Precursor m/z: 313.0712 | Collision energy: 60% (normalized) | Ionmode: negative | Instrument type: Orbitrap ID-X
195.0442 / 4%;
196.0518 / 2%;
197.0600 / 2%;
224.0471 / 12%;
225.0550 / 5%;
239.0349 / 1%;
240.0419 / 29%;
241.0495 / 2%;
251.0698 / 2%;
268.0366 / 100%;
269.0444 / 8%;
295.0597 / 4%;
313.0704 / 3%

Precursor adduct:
[M-H]-
What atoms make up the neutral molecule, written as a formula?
C17H14O6
Write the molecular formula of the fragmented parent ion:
C17H13O6-
MS2 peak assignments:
268.0366 C15H8O5-, 240.0419 C14H8O4-, 224.0471 C14H8O3-
Class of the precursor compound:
Benzenoids > Anthracenes > Anthraquinones
npclassifier:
Polyketides; Polycyclic aromatic polyketides
Proposed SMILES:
CC(O)Cc1cc(O)c2c(c1)C(=O)c1cc(O)cc(O)c1C2=O
What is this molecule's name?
1,3,8-trihydroxy-6-[(2S)-2-hydroxypropyl]anthracene-9,10-dione
Literature-reported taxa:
Penicillium restrictum, Penicillium oxalicum, Echinaster echinophorus and 1 more
